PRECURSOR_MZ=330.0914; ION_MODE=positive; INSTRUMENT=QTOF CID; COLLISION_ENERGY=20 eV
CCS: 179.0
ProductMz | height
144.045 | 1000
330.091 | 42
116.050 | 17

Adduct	[M+H]+
Neutral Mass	329.0834
Candidate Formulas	C16H15N3O3S (+2.2 ppm), C12H19F3NO2PS (+4.6 ppm), C18H13F2NO3 (-6.8 ppm), C13H11N7O4 (-9.5 ppm), C13H16F5NOS (-9.6 ppm); 71 CHNOPSFCl formulas within 10 ppm
Formula	C16H15N3O3S
Precursor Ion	C16H16N3O3S+
Fragments	144.045 C9H6NO+
Rdbe	11
Groups	ester; amide; pyridine; thiazole
Smiles	CCOC(=O)c1csc(CNC(=O)c2cc3ccccn3c2)n1
